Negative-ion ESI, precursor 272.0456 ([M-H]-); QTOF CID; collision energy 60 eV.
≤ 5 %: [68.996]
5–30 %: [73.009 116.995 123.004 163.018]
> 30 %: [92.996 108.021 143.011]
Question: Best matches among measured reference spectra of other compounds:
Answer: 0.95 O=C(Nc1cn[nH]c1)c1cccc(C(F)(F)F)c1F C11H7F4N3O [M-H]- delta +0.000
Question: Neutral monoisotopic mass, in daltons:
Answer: 273.0525
Question: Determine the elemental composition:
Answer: C11H7F4N3O
Question: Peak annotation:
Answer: 143.011 C7H2F3-; 123.004 C7HF2-; 108.021 C4H2N3O-
Question: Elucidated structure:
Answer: O=C(Nc1cc[nH]n1)c1cccc(C(F)(F)F)c1F
